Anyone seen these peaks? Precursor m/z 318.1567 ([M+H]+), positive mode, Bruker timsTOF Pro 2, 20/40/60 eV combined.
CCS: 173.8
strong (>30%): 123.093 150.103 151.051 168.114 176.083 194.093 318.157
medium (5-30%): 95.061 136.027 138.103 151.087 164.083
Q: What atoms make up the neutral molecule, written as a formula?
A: C15H19N5O3
Q: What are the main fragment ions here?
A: 194.093 C9H12N3O2+, 168.114 C8H14N3O+, 150.103 C8H12N3+
Q: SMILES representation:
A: c1(NC(=O)NC2CCOC2c2nccn2C)cccnc1OC
